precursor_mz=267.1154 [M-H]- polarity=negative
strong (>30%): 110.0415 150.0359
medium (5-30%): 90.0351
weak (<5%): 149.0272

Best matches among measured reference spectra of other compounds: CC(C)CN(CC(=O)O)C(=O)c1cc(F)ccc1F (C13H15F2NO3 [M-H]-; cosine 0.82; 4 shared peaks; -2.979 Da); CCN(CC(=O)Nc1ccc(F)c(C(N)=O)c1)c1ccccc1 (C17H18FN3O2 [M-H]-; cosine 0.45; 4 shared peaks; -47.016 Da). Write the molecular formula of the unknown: C13H17FN2O3. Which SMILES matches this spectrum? CCCC(NCC(=O)Nc1cccc(F)c1)C(=O)O. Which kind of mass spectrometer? Bruker timsTOF Pro 2. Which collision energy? 60 eV. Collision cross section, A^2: 161.2.
